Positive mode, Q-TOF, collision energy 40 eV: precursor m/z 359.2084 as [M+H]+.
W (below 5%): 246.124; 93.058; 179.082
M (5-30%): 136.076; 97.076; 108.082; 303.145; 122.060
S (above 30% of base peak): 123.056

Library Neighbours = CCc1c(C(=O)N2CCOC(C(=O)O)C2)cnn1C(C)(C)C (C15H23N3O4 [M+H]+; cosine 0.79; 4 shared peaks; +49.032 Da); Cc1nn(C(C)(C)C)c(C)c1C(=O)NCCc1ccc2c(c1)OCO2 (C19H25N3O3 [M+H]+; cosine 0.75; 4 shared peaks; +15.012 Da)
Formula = C19H26N4O3
Precursor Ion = C19H27N4O3+
Fragments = 303.145 C15H19N4O3+; 246.124 C13H16N3O2+; 136.076 C8H10NO+; 123.056 C6H7N2O+; 122.060 C7H8NO+; 108.082 C7H10N+; 97.076 C5H9N2+
Smiles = Cc1cc(OCC(N)=O)ccc1NC(=O)c1c(C)nn(C(C)(C)C)c1C
Name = 1-tert-butyl-N-[4-(carbamoylmethoxy)-2-methylphenyl]-3,5-dimethyl-1H-pyrazole-4-carboxamide
